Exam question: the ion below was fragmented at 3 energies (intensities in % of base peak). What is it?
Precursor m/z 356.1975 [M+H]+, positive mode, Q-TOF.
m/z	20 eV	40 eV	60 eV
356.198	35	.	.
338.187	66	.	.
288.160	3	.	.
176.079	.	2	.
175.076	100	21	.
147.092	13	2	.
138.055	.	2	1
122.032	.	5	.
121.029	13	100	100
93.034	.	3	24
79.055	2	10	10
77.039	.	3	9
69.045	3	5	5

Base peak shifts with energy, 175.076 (C11H11O2+) first, then 121.029 (C7H5O2+) at the top of the ramp.
Key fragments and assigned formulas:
338.187 C20H24N3O2+; 175.076 C11H11O2+; 147.092 C9H11N2+; 121.029 C7H5O2+; 93.034 C6H5O+
Determine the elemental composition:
C20H25N3O3
Which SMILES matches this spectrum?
c1cc(OC2CCC2)ccc1C(=O)NC1CC(Cn2cccn2)CC1O
Which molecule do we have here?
rac-4-cyclobutoxy-N-[(1R,2R)-2-hydroxy-4-[(1H-pyrazol-1-yl)methyl]cyclopentyl]benzamide
